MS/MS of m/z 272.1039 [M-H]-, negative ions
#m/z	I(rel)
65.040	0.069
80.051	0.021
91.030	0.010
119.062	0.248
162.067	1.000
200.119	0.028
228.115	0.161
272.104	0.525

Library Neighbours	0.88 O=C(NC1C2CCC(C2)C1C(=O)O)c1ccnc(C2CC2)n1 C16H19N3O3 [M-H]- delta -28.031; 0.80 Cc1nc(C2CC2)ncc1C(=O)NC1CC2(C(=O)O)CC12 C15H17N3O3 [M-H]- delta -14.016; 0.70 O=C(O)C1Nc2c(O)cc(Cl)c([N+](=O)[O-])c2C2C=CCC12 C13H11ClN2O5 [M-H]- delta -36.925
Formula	C14H15N3O3
Smiles	O=C(NC1CC2(C(=O)O)CC12)c1ccnc(C2CC2)n1
Instrument	Bruker timsTOF Pro 2
Collision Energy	20 eV
Ccs	172.8
